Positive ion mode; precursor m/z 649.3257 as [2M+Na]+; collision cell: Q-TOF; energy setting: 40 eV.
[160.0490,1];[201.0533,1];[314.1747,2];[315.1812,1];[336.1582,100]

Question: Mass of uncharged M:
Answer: 313.1678
Question: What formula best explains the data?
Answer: C19H23NO3
Question: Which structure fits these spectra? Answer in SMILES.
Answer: COc1cc(C)ccc1OCC(=O)N(C)c1ccc(C)cc1C
